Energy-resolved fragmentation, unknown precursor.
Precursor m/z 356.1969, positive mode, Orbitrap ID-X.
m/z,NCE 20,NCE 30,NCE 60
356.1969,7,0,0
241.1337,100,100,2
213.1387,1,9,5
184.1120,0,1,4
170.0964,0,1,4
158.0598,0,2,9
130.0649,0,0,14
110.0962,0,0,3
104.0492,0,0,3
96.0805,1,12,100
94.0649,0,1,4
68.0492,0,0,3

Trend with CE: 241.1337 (C15H17N2O+) dominant early, 96.0805 (C6H10N+) dominant late.
Q: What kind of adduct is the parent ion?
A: [M+H]+
Q: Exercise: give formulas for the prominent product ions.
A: 241.1337 C15H17N2O+, 130.0649 C9H8N+, 96.0805 C6H10N+
Q: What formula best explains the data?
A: C20H25N3O3
Q: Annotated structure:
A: O=C(C1CCCCN1Cc1cc(-c2ccccc2)no1)N1CCOCC1
